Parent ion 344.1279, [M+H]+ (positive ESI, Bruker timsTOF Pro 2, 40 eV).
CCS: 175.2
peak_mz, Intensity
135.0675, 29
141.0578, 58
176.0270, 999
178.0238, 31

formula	C17H18ClN5O
smiles	COC1CC(c2ncn[nH]2)N(Cc2ccc(Cl)c3cccnc23)C1
name	5-chloro-8-{[(2S,4R)-4-methoxy-2-(1H-1,2,4-triazol-5-yl)pyrrolidin-1-yl]methyl}quinoline
